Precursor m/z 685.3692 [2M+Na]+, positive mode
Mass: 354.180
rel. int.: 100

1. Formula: C18H25N3O3
2. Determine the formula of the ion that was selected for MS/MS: C36H50N6NaO6+
3. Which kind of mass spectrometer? Bruker timsTOF Pro 2
4. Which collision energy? 60 eV
5. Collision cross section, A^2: 252.1
